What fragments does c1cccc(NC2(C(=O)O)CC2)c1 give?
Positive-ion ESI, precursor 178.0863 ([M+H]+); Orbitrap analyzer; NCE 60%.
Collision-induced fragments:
132.080	235 C9H10N+
131.073	274 C9H9N+
130.065	746 C9H8N+
117.057	1000 C8H7N+
115.054	220 C9H7+
105.069	123
95.049	416
93.057	132 C6H7N+
91.054	133
86.003	136
79.054	94 C6H7+
77.038	149 C6H5+
